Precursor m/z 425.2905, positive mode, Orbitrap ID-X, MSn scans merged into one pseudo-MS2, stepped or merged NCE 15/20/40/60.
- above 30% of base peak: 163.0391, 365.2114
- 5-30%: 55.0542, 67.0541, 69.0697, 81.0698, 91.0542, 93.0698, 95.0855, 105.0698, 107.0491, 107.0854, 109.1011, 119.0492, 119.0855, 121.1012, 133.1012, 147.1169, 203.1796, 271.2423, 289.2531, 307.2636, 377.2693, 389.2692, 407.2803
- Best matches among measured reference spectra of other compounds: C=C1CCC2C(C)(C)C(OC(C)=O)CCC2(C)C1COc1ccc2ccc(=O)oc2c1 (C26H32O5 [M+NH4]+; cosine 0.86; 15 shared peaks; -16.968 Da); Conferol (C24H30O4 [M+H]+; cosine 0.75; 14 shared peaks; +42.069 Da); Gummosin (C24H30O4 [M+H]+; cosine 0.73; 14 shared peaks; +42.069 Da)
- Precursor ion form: [M+H-H2O]+
- What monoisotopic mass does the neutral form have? 442.2931
- Formula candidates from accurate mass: C19H39N8O2P (+1.0 ppm), C24H42O7 (+1.7 ppm), C22H39FN4O4 (-3.9 ppm), C18H43N4O6P (+4.0 ppm), C21H34N10O (+4.7 ppm); 29 CHNOPSFCl formulas within 5 ppm
- From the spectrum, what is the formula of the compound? C24H42O7
- Rings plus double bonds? 4
- Any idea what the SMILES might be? C12(C)CCC(C)C(C)(CCC(C)CCOC(=O)CCC(=O)O)C1CC(O)C(O)C2(C)O
